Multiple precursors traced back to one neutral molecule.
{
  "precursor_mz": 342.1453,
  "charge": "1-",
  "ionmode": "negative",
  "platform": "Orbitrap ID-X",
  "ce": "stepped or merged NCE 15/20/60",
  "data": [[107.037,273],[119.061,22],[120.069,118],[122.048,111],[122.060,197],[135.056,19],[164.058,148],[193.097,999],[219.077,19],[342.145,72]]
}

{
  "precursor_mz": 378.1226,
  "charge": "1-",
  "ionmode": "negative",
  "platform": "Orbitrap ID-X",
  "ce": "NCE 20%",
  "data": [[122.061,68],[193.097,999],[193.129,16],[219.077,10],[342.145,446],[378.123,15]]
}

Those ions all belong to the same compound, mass 343.1526 from 342.1453 as [M-H]-; 343.1532 from 378.1226 as [M+Cl]-.
{"formula": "C18H21N3O4", "fragments": "from the [M-H]- precursor, 193.097 C10H13N2O2-, 164.058 C8H8N2O2-, 122.060 C7H8NO-, 120.069 C7H8N2-, 107.037 C6H5NO-", "smiles": "CCOC(=O)c1cc(NC(=O)Nc2cccc(OC)c2)c(C)nc1C"}
